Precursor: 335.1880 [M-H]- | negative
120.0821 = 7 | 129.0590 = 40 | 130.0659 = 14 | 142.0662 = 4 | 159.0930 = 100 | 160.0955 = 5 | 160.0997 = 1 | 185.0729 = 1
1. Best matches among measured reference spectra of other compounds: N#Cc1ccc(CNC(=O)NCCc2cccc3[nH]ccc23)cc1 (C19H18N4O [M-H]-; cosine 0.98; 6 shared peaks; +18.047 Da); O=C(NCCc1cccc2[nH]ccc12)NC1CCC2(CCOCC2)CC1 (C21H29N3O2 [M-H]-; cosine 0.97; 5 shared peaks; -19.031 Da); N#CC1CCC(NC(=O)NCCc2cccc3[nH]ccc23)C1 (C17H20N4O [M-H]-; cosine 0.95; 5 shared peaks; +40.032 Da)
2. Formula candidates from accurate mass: C20H24N4O (+0.8 ppm), C16H29FO6 (+1.4 ppm), C17H25FN4O2 (-2.6 ppm), C19H28O5 (+4.8 ppm), C15H30FN2O3P (-7.5 ppm); 26 CHNOPSFCl formulas within 10 ppm
3. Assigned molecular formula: C20H24N4O
4. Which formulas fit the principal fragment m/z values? 159.0930 C10H11N2-, 142.0662 C10H8N-, 129.0590 C9H7N-, 120.0821 C8H10N-
5. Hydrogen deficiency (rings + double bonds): 11
6. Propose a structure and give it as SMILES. CC(C)(CNC(=O)NCCc1cccc2[nH]ccc12)c1ccncc1
7. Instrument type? Bruker timsTOF Pro 2
8. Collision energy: 40 eV
9. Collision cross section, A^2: 178.7
